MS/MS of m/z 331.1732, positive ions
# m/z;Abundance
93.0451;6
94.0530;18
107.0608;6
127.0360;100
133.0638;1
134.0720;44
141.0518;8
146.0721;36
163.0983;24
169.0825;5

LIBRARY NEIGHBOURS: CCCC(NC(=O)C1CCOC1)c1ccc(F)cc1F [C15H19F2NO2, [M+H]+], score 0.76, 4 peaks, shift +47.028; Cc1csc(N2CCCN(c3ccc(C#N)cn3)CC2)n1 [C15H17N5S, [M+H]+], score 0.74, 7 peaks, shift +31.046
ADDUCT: [M+H]+
CANDIDATE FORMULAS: C18H20F2N4 (+1.0 ppm), C12H22N6O5 (+2.3 ppm), C14H28F2O4S (-5.2 ppm); 45 CHNOPSFCl formulas within 10 ppm
FORMULA: C18H20F2N4
FRAGMENTS: 163.0983 C8H11N4+; 146.0721 C8H8N3+; 141.0518 C8H7F2+; 134.0720 C7H8N3+; 127.0360 C7H5F2+
SMILES: CC(C)C(NCCc1nnc2ccccn12)c1ccc(F)c(F)c1
INSTRUMENT: Bruker timsTOF Pro 2
COLLISION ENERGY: 40 eV
CCS: 178.3
